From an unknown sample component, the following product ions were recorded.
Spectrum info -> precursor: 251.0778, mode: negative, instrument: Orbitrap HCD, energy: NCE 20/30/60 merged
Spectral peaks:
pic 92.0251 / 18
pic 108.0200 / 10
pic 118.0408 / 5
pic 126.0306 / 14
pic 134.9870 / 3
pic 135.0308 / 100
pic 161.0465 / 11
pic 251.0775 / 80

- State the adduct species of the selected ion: [M-H]-
- Formula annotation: C10H12N4O4
- Canonical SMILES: [nH]1cnc(=O)c2ncn(C3CC(O)C(CO)O3)c12
- Any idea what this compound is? 2'-Deoxyinosine
